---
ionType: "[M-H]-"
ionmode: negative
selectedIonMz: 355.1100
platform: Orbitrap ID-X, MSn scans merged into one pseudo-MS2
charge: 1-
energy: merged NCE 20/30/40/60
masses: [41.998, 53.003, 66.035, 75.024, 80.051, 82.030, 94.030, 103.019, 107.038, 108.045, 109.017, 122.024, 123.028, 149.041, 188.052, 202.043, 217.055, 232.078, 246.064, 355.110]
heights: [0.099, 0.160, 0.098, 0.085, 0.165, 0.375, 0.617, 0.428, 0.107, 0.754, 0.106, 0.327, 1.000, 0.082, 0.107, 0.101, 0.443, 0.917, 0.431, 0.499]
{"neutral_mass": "356.1172", "fragments": "232.078 C13H11FNO2-, 108.045 C6H6NO-, 94.030 C5H4NO-", "diagnostic_ions": "41.998 = cyanate", "formula": "C19H17FN2O4", "groups": "amide, benzene ring, pyridine, furan, aryl fluoride", "smiles": "Cn1cc(OCc2ccc(F)cc2)c(=O)cc1C(=O)NCc1ccco1"}
